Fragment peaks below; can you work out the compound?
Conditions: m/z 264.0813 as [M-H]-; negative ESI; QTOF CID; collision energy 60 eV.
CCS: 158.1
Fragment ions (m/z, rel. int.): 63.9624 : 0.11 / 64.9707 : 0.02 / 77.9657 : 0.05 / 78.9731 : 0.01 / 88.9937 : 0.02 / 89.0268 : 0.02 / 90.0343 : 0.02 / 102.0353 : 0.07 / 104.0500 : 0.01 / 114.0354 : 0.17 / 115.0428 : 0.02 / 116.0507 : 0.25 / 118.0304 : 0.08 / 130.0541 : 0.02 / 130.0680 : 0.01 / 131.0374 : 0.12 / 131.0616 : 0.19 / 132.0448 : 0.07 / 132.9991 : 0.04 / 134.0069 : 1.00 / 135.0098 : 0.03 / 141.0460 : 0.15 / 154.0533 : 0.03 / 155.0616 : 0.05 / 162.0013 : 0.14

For [M-H]- the neutral molecule weighs 264.0813 + 1.0073 = 265.0886.
Entry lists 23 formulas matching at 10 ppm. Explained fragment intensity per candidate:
C12H15N3O2S +0.3 ppm, 99%
C7H10F3N7O -5.0 ppm, 47%
C12H12FN3O3 +8.7 ppm, 47%
C10H14F3N3S +9.5 ppm, 61%
In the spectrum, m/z 162.0013 is attributed to C8H4NOS- from C12H15N3O2S, which C10H14F3N3S cannot reproduce.
Of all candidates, C12H15N3O2S explains the product ions best (+0.3 ppm, RDBE 7).
Sub-formulas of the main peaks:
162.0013 C8H4NOS-, loss of C4H10N2O
134.0069 C7H4NS-, loss of C5H10N2O2
132.9991 C7H3NS-, loss of C5H11N2O2
116.0507 C8H6N-, loss of C4H8N2O2S
114.0354 C8H4N-, loss of C4H10N2O2S
102.0353 C7H4N-, loss of C5H10N2O2S
77.9657 NO2S-, loss of C12H14N2
63.9624 O2S-, loss of C12H14N3
Identified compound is 5-cyano-2-methyl-N-(pyrrolidin-3-yl)benzene-1-sulfonamide; C12H15N3O2S; O=S(=O)(NC1CCNC1)c1cc(C#N)ccc1C
